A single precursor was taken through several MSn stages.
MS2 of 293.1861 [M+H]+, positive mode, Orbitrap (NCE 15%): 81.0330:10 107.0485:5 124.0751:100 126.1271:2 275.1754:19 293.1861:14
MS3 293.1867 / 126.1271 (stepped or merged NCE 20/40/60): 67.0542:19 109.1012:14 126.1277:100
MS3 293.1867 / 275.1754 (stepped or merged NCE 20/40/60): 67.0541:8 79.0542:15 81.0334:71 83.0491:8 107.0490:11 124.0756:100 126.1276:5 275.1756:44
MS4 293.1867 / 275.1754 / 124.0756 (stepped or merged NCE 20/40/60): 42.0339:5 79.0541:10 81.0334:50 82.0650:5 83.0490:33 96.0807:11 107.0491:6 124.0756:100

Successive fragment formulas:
C16H25N2O3+, minus C8H9NO3 gives C8H16N+
C16H25N2O3+, minus H2O gives C16H23N2O2+, minus C9H13NO gives C7H10NO+
formula	C16H24N2O3
smiles	O=C(NCCC1CCCCC1O)NC1CC1c1ccco1
